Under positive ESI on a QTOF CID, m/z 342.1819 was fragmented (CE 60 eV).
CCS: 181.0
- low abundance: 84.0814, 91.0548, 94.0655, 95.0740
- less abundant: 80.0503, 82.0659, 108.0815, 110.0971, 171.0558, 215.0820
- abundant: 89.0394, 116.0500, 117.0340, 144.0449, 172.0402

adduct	[M+H]+
formula	C19H23N3O3
name	5-[(4aS,8aR)-6-ethyl-octahydro-2H-pyrido[4,3-b][1,4]oxazine-4-carbonyl]-4-phenyl-1,3-oxazole
smiles	CCN1CCC2OCCN(C(=O)c3ocnc3-c3ccccc3)C2C1
